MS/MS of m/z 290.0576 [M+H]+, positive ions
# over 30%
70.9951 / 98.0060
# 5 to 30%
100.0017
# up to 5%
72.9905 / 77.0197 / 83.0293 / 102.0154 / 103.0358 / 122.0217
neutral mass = 289.0497
formula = C11H10F3N3OS
fragments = 98.0060 C4H4NS+; 83.0293 C5H4F+; 77.0197 C3H3F2+
smiles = FC(F)(F)C1(c2noc(Cc3cscn3)n2)CCC1
instrument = Bruker timsTOF Pro 2
collision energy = 60 eV
ccs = 158.7
